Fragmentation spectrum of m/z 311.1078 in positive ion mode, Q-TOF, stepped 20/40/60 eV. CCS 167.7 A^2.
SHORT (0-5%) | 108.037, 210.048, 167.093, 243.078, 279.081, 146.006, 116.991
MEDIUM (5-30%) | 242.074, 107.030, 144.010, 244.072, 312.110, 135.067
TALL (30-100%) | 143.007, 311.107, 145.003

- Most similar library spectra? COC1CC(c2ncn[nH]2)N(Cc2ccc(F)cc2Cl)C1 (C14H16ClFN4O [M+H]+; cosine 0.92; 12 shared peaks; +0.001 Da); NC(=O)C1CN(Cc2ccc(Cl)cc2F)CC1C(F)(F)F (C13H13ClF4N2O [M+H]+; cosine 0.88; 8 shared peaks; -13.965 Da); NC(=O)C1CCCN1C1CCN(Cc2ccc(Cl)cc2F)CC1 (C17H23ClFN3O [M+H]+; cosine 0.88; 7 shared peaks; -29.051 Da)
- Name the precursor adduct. [M+H]+
- Possible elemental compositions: C10H17F2N4O3P (-0.4 ppm), C14H16ClFN4O (+2.8 ppm), C14H18F4OS (-3.0 ppm), C17H12F2N4 (-8.0 ppm); 53 CHNOPSFCl formulas within 10 ppm
- Based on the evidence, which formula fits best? C14H16ClFN4O
- Write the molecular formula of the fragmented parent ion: C14H17ClFN4O+
- Notes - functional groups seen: methoxy; tertiary amine; benzene ring; pyrrolidine; aryl fluoride; aryl chloride
- Give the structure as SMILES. COC1CC(c2ncn[nH]2)N(Cc2ccc(F)c(Cl)c2)C1
